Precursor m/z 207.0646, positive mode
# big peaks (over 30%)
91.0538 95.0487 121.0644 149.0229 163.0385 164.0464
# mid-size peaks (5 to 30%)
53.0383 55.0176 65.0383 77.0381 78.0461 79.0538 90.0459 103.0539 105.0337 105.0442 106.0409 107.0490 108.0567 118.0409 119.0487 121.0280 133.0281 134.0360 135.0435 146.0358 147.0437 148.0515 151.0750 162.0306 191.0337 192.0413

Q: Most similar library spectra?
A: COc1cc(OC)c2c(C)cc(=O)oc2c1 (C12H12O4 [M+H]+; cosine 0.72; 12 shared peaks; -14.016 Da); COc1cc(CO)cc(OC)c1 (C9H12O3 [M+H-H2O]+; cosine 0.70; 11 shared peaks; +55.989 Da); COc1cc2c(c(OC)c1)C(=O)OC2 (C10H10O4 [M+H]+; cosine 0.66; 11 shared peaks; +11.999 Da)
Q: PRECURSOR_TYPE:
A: [M+H]+
Q: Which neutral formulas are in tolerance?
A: C6H11ClN4O2 (+1.3 ppm), C9H12F2OS (-1.8 ppm), C5H11N4O3P (+2.2 ppm), C11H10O4 (-2.8 ppm), C12H11FS (+3.8 ppm); 6 CHNOPSFCl formulas within 5 ppm
Q: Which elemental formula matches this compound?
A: C11H10O4
Q: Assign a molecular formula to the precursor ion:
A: C11H11O4+
Q: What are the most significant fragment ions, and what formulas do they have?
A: 164.0464 C9H8O3+; 163.0385 C9H7O3+; 149.0229 C8H5O3+
Q: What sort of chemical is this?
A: Coumarins and derivatives
Q: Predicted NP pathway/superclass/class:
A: Shikimates and Phenylpropanoids; Coumarins; Simple coumarins
Q: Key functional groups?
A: methoxy; benzene ring
Q: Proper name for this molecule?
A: citropten
Q: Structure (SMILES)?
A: COc1cc(OC)c2ccc(=O)oc2c1
Q: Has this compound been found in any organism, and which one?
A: Citrus medica, Toddalia asiatica, Bupleurum salicifolium, Citrus trifoliata and 1 more
Q: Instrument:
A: Orbitrap ID-X
Q: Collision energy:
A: NCE 60%
